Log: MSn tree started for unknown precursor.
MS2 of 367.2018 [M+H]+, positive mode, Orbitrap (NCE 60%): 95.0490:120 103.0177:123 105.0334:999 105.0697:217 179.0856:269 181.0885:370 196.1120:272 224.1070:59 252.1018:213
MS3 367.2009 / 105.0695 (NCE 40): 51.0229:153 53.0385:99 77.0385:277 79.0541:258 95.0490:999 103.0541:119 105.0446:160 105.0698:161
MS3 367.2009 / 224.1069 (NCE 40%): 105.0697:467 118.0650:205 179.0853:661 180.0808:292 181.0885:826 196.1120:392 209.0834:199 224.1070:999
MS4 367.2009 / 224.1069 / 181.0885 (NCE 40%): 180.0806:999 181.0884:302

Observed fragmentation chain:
C22H27N2O3+, minus C14H18N2O3 gives C8H9+
C22H27N2O3+, minus C7H13NO2 gives C15H14NO+, minus C2H3O gives C13H11N+
FORMULA	C22H26N2O3
SMILES	COCC1CCN(C(=O)c2ccc(C(=O)NCc3cccc(C)c3)cc2)C1
